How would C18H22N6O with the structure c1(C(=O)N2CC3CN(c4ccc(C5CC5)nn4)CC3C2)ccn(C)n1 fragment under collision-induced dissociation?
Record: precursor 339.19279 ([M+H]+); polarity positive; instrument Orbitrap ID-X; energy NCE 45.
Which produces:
m/z	80.04942	94.06504	95.06027	109.03957	121.07599	127.05014	148.08682	186.10257	229.14496	339.19269
Relative intensity	2	2	2	100	5	28	2	16	4	38
annotation	C5H6N+	C6H8N+	-	C5H5N2O+	C7H9N2+	-	C8H10N3+	C11H12N3+	C13H17N4+	C18H23N6O+
